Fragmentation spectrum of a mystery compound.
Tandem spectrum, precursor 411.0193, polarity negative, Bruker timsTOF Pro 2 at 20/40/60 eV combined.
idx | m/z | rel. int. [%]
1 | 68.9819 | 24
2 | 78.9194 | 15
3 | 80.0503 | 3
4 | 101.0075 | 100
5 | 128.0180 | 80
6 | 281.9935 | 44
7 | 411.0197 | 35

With [M-H]- as the ion type, we get M = 411.0193 + 1.0073 = 412.0266.
The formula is C17H18BrFN2O2S (+2.3 ppm, RDBE 9).
Identify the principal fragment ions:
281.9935 C12H10BrFNO-, loss of C5H7NOS
128.0180 C5H6NOS-, loss of C12H11BrFNO
78.9194 Br-, loss of C17H17FN2O2S; bromide
Substructures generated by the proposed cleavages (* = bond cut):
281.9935 *C(=O)NC(CC1CC1)c1cc(F)cc(Br)c1
128.0180 *c1scnc1COC
Annotation: COCc1ncsc1C(=O)NC(CC1CC1)c1cc(F)cc(Br)c1, C17H18BrFN2O2S
